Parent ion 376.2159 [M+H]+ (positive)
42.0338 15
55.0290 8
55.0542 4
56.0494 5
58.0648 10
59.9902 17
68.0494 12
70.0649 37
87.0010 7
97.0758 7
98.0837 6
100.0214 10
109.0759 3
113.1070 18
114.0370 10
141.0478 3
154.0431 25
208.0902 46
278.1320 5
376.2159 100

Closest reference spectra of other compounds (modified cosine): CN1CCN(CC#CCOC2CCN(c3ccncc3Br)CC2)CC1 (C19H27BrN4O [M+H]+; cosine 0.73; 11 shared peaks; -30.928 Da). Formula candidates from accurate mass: C16H27F2N5O3 (+1.1 ppm), C19H29N5OS (-1.8 ppm), C20H35Cl2NO (-2.5 ppm), C11H28ClF2N9O (+3.4 ppm), C10H28F2N9O2P (+3.9 ppm); 20 CHNOPSFCl formulas within 5 ppm. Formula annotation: C19H29N5OS. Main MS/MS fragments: 208.0902 C10H14N3S+, 154.0431 C6H8N3S+, 113.1070 C6H13N2+, 70.0649 C4H8N+, 42.0338 C2H4N+. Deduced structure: CN1CCN(CC#CCOC2CCN(c3nc(C4CC4)ns3)CC2)CC1. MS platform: Orbitrap ID-X, MSn scans merged into one pseudo-MS2. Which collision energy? merged NCE 20/40/45/60.
